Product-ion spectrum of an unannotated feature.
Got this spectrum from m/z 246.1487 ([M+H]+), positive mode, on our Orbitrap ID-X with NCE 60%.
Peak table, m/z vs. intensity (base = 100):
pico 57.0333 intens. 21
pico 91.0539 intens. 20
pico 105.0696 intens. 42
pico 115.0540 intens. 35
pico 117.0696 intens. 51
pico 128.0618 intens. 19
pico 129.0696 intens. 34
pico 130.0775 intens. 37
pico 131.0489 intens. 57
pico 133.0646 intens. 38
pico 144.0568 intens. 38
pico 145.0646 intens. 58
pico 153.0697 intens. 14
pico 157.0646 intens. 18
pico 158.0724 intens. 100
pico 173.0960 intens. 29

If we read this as [M+H]+, the neutral should be 246.1487 - 1.0073 = 245.1414 Da.
Mass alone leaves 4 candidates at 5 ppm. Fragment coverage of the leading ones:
C15H19NO2 -0.6 ppm, 98%
C10H20ClN5 +2.9 ppm, 5%
C8H19N7S -3.4 ppm, 10%
C10H19F4NO +4.7 ppm, 0%
The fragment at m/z 158.0724 argues against C8H19N7S, since only C15H19NO2 gives a fit, namely C11H10O+.
Formula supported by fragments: C15H19NO2, -0.6 ppm, RDBE 7.
Interpretation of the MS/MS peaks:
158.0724 C11H10O+, loss of C4H10NO
145.0646 C10H9O+, loss of C5H11NO
144.0568 C10H8O+, loss of C5H12NO
133.0646 C9H9O+, loss of C6H11NO
131.0489 C9H7O+, loss of C6H13NO
130.0775 C10H10+, loss of C5H10NO2
117.0696 C9H9+, loss of C6H11NO2
115.0540 C9H7+, loss of C6H13NO2
105.0696 C8H9+, loss of C7H11NO2
Proposed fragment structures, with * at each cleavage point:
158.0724 *C1CC1c1cccc2c1CCO2
145.0646 *CC(*)c1cccc2c1CCO2
144.0568 *CC(*)c1cccc2c1CCO2
133.0646 *C(*)c1cccc2c1CCO2
Which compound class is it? Organoheterocyclic compounds > Coumarans
This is Tasimelteon (C15H19NO2): CCC(=O)NCC1CC1c1cccc2c1CCO2
